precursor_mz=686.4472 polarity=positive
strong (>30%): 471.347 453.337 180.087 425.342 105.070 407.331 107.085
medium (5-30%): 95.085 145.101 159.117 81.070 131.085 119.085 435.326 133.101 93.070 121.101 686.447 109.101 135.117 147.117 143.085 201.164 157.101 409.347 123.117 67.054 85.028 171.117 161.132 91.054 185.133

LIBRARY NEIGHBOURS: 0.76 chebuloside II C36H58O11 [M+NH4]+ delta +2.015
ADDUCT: [M+NH4]+
FORMULA: C36H60O11
CLASS: Lipids and lipid-like molecules > Prenol lipids > Terpene glycosides
SMILES: C1CC2(C)C(C(C)CCC(O)C(C)(C)O)CCC2(C)C2CCC3C(C)(C(=O)OC4OC(CO)C(O)C(O)C4O)C(O)CC(O)C34CC124
INSTRUMENT: Orbitrap ID-X
COLLISION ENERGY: merged NCE 15/20/60
